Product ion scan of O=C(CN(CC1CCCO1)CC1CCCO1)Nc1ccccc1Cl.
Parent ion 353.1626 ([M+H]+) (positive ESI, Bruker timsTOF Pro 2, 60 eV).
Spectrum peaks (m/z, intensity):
65.039: 12.0 <C5H5+> / 67.054: 51.8 <C5H7+> / 70.065: 78.9 <C4H8N+> / 82.065: 14.2 <C5H8N+> / 83.049: 32.6 <C5H7O+> / 84.081: 78.2 <C5H10N+> / 85.065: 100.0 <C5H9O+> / 94.065: 16.3 <C6H8N+> / 96.081: 32.7 <C6H10N+> / 108.081: 48.2 <C7H10N+> / 112.076: 49.8 <C6H10NO+> / 113.084: 42.1 <C6H11NO+> / 114.091: 46.1 <C6H12NO+> / 121.089: 12.1 <C8H11N+> / 126.092: 13.1 <C7H12NO+> / 128.108: 95.9 <C7H14NO+> / 136.112: 22.4 <C9H14N+> / 140.027: 23.7 <C7H7ClN+> / 154.123: 87.3 <C9H16NO+> / 198.149: 42.7 <C11H20NO2+>
CCS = 186.0
